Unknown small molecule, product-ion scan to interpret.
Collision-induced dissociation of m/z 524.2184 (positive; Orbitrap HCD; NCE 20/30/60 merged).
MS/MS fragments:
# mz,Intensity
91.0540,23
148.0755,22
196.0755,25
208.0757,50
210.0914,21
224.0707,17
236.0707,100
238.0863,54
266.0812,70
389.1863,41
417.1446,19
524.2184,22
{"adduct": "[M+H]+", "neutral_mass": "523.2107", "fragments": "266.0812 C16H12NO3+; 238.0863 C15H12NO2+; 236.0707 C15H10NO2+", "diagnostic_ions": "91.0540 = benzyl/tropylium", "formula": "C31H29N3O5", "class": "Diazanaphthalenes / Benzodiazines", "groups": "amide, lactam, phenol, methoxy, aniline nitrogen, benzene ring", "smiles": "COc1ccc(C2Nc3cccc(O)c3C(=O)N2Cc2ccccc2)cc1COc1ccc(NC(C)=O)cc1"}
